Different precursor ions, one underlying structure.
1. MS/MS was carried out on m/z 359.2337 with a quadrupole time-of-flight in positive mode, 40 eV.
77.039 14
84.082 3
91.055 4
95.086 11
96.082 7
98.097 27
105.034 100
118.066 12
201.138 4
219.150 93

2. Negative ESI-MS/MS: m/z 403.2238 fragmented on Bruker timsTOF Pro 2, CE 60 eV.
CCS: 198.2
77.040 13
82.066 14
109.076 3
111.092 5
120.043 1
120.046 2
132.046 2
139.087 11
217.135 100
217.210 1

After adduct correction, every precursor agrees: 358.2264 from 359.2337 as [M+H]+; 358.2256 from 403.2238 as [M+HCOO]-.
formula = C21H30N2O3
fragments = from the [M+HCOO]- precursor, 217.135 C13H17N2O-, 139.087 C7H11N2O-, 111.092 C6H11N2-, 82.066 C5H8N-, 77.040 C6H5-
smiles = O=C(NCC1CCCN(C(=O)CCC2CCOCC2)C1)c1ccccc1
name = N-({1-[3-(oxan-4-yl)propanoyl]piperidin-3-yl}methyl)benzamide
